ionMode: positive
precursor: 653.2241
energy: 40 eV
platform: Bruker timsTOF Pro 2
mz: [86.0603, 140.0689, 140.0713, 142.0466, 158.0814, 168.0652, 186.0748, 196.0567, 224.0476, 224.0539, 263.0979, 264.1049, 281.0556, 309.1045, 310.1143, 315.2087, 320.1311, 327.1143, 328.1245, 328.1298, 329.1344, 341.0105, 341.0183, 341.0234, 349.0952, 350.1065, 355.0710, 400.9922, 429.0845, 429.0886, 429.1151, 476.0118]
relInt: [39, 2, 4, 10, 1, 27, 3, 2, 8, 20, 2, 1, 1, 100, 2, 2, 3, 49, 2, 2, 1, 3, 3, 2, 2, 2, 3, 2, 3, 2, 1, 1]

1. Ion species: [2M+H]+
2. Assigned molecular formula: C15H16F2N2O4
3. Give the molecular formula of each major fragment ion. 309.1045 C15H15F2N2O3+; 168.0652 C8H10NO3+; 142.0466 C7H6F2N+; 86.0603 C4H8NO+
4. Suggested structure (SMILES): O=C(O)CCCNC(=O)C1CC(=O)N(c2cc(F)cc(F)c2)C1
